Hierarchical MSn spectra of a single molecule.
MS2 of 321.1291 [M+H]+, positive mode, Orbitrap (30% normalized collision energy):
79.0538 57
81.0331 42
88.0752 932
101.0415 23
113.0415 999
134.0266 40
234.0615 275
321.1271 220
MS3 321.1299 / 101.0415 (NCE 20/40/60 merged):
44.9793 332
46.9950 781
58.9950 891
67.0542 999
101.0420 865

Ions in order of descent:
C13H25N2O3S2+, minus C8H16N2O3S gives C5H9S+
{"formula": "C13H24N2O3S2", "smiles": "O=S(=O)(NCC1(N2CCOCC2)CCSCC1)C1CC1"}
